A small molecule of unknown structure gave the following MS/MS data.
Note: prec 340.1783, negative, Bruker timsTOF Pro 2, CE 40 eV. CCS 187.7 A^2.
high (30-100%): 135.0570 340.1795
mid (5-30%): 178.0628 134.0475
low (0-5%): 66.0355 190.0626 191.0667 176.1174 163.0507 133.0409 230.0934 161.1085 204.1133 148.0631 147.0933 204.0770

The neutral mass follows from [M-H]- as 340.1783 + 1.0073 = 341.1856 Da.
Formula: C18H23N5O2, +1.2 ppm, RDBE 10 (one of 32 candidates at 10 ppm).
Explaining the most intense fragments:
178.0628 C8H8N3O2-, loss of C10H14N2
135.0570 C7H7N2O-, loss of C11H15N3O
66.0355 C4H4N-, loss of C14H18N4O2
Here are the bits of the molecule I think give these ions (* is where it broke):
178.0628 *N(*)C(=O)c1cc(=O)[nH]c(C2CC2)n1
135.0570 *c1cc(=O)[nH]c(C2CC2)n1
Structure: Cc1nc(C2CCCN(C(=O)c3cc(=O)[nH]c(C4CC4)n3)C2)[nH]c1C (C18H23N5O2).
